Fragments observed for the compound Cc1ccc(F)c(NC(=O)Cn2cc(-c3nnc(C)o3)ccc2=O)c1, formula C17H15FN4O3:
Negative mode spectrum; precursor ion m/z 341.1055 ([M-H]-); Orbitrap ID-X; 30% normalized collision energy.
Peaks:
large (>30%):
190.0616 [C9H8N3O2-]
medium (5-30%):
176.0459 [C8H6N3O2-]	162.0555	148.0511 [C7H6N3O-]	144.0450 [C9H6NO-]	120.0451 [C7H6NO-]
small (<5%):
341.1052 [C17H14FN4O3-]	132.0324 [C7H4N2O-]
